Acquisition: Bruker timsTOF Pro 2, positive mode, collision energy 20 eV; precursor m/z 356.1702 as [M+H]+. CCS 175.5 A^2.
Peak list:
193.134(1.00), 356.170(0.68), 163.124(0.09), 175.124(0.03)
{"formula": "C16H20F3N5O", "fragments": "193.134 C11H17N2O+", "smiles": "c1(NC(c2nccn2CC)C2CCOCC2)nccc(C(F)(F)F)n1"}
